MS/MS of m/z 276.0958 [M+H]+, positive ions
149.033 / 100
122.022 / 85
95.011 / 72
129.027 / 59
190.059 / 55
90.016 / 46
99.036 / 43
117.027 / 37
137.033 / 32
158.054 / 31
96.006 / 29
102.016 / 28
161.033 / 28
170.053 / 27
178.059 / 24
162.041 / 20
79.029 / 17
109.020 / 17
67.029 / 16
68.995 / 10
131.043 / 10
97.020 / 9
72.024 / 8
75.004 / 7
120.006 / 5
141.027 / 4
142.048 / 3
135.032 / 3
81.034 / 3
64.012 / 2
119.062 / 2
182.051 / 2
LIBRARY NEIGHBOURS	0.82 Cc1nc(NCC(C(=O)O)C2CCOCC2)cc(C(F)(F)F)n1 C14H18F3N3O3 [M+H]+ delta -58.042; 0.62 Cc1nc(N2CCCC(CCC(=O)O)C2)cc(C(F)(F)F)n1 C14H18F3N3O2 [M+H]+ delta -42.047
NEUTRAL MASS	275.0882
FORMULA	C11H12F3N3O2
RDBE	6
GROUPS	carboxylic acid; pyrimidine; trifluoromethyl
SMILES	O=C(O)C1(CNc2cc(C(F)(F)F)nc(C)n2)CC1
INSTRUMENT	Bruker timsTOF Pro 2
COLLISION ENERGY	60 eV
CCS	158.8
